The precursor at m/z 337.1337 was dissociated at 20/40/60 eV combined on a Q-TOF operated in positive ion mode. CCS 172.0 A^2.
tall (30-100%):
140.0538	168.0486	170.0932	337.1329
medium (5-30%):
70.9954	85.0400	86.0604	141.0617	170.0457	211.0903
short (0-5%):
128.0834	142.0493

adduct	[M+H]+
candidate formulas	C15H20N4O3S (+2.4 ppm), C13H22FN2O5P (+4.1 ppm), C21H21O2P (-4.4 ppm); 65 CHNOPSFCl formulas within 10 ppm
formula	C15H20N4O3S
fragments	170.0932 C7H12N3O2+, 168.0486 C8H10NOS+, 141.0617 C7H11NS+, 140.0538 C7H10NS+, 86.0604 C4H8NO+
name	1-[2-(5-methyl-1,3,4-oxadiazol-2-yl)morpholin-4-yl]-2-[2-(propan-2-yl)-1,3-thiazol-4-yl]ethan-1-one
smiles	Cc1nnc(C2CN(C(=O)Cc3csc(C(C)C)n3)CCO2)o1
